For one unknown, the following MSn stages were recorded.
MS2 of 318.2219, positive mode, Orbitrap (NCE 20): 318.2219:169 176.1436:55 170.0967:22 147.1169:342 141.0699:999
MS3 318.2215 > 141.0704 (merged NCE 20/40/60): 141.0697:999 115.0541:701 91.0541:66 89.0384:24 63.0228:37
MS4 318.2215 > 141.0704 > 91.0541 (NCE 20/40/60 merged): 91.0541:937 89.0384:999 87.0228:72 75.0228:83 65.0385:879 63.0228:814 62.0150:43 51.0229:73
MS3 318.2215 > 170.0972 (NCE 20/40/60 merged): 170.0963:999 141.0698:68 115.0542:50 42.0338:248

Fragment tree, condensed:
C23H28N+ -(C12H19N)-> C11H9+ -(C4H2)-> C7H7+
C23H28N+ -(C11H16)-> C12H12N+
{"adduct": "[M+H]+", "formula": "C23H27N", "name": "butenafine", "smiles": "CN(Cc1ccc(C(C)(C)C)cc1)Cc1cccc2ccccc12"}
